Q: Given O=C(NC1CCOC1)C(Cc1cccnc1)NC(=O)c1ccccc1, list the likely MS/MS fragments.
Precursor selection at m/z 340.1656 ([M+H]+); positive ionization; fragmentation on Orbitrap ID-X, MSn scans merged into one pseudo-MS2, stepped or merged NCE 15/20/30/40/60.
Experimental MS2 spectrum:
<51.0229, 17>
<95.0491, 35>
<105.0335, 100>
<106.0651, 17>
<132.0448, 10>
<180.0808, 22>
<182.0966, 12>
<207.0917, 18>
<209.1073, 41>
<225.1024, 35>
<253.0972, 41>
<340.1656, 46>
